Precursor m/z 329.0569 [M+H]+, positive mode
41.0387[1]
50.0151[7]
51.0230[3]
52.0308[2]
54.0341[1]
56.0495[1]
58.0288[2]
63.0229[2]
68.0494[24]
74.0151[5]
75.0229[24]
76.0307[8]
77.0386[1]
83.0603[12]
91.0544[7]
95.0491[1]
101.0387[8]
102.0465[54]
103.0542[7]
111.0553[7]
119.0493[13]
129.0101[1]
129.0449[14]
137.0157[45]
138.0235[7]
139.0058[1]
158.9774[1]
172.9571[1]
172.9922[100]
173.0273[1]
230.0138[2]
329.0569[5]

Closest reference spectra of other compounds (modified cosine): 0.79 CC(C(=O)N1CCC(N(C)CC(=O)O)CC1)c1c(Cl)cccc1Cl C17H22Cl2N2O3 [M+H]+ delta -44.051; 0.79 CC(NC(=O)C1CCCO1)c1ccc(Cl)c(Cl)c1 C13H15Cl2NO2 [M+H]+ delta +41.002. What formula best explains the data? C13H14Cl2N4O2. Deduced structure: CC(NC(=O)Cn1cc(CO)nn1)c1ccc(Cl)cc1Cl. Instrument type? Orbitrap ID-X, MSn scans merged into one pseudo-MS2. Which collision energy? stepped or merged NCE 20/30/40/60.
